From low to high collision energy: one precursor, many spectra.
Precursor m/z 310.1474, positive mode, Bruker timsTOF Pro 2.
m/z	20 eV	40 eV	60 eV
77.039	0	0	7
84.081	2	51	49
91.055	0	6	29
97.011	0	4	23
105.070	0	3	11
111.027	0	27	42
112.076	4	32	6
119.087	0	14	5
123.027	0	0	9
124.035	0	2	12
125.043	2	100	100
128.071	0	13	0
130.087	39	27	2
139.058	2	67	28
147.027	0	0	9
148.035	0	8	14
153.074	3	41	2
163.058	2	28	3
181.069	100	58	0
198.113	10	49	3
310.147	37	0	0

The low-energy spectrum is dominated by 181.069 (C10H13OS+), the high-energy spectrum by 125.043 (C7H9S+).
Adduct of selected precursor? [M+H]+. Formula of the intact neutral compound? C16H23NO3S. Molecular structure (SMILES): O=C(CCCc1cc(C)sc1C)N1CCC(C)(C(=O)O)C1.
